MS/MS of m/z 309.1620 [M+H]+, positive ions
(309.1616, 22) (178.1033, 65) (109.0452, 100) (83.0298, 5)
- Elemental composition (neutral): C16H21FN2O3
- Inferred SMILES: CN(CCC(=O)O)C(=O)C1CCCN1Cc1ccc(F)cc1
- Instrument: Bruker timsTOF Pro 2
- Collision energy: 20/40/60 eV combined
